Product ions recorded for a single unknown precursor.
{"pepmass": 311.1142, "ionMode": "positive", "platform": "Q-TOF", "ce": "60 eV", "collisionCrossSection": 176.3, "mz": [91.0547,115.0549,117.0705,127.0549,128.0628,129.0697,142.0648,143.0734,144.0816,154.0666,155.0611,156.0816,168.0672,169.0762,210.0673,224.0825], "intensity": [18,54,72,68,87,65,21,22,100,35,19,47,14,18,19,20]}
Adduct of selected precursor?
[M+H]+
Elemental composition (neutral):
C16H14N4O3
Compound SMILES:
Cc1ccccc1C=Cc1nc2c(=O)[nH]c(=O)n(C)c2nc1O
What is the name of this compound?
7-hydroxy-1-methyl-6-[2-(2-methylphenyl)ethenyl]-1,2,3,4-tetrahydropteridine-2,4-dione
